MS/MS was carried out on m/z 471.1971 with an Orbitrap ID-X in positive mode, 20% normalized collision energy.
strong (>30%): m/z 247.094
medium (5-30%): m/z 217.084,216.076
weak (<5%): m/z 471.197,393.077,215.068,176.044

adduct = [M+Na]+
fragments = 247.094 C12H16NaO4+, 217.084 C11H14NaO3+, 216.076 C11H13NaO3+, 176.044 C8H9NaO3+
formula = C24H32O8
rdbe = 9
np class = Shikimates and Phenylpropanoids > Lignans
smiles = C=CCC12C=C(OC)C(=O)C(OC)(OC)C1C1C(C=CC)=CC2(OC)C(=O)C1(OC)OC
name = Isoasatone A
